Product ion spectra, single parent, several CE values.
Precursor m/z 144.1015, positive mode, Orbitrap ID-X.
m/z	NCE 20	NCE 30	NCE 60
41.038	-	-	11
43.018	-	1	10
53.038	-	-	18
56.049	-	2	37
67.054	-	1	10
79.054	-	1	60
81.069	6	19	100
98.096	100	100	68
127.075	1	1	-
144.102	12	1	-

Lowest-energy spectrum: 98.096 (C6H12N+) on top. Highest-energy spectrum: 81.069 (C6H9+) on top.
adduct	[M+H]+
fragments	98.096 C6H12N+; 81.069 C6H9+; 79.054 C6H7+; 56.049 C3H6N+; 53.038 C4H5+; 43.018 C2H3O+; 41.038 C3H5+
formula	C7H13NO2
class	Organic acids and derivatives > Carboxylic acids and derivatives
smiles	NC1(C(=O)O)CCCCC1
